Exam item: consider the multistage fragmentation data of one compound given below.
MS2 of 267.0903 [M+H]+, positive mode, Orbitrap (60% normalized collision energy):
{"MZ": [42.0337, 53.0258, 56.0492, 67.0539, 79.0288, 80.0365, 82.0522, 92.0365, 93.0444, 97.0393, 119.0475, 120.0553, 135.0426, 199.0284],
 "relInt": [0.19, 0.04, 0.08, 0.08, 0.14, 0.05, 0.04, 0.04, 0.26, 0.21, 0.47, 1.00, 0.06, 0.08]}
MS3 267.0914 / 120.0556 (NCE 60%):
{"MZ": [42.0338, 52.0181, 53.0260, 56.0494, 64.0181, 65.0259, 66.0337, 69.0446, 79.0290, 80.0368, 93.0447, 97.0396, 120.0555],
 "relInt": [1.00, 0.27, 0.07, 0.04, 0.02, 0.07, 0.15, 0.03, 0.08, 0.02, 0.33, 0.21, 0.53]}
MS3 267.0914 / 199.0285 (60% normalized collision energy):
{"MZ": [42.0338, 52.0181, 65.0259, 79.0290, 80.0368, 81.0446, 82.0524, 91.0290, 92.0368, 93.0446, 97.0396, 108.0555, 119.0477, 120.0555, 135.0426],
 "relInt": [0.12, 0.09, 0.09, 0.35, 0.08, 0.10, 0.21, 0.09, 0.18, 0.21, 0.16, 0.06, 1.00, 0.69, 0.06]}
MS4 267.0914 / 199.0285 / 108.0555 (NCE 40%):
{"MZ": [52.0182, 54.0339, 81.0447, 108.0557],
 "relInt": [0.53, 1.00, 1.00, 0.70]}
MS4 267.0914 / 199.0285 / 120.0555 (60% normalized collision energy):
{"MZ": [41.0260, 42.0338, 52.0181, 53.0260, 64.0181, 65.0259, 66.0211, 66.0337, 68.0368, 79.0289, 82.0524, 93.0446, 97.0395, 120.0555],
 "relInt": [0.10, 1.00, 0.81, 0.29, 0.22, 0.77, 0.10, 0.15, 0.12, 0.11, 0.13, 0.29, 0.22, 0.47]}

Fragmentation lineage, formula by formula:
C11H15N4O2S+, minus C5H9NO2S gives C6H6N3+
C11H15N4O2S+, minus C5H8 gives C6H7N4O2S+, minus HNO2S gives C6H6N3+
{"formula": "C11H14N4O2S", "smiles": "CCC1CC1NS(=O)(=O)c1cnc2cccnn12"}
